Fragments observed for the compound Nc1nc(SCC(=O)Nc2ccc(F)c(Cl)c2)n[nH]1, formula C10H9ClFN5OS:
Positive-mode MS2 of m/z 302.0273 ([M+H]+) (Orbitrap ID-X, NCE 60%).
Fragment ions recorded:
129.0224:100 70.0395:64 43.0289:42 62.0181:11 85.0504:10 46.9948:3 111.9958:3 87.0007:3 84.9851:3 58.0396:2 61.0103:2 59.9899:2
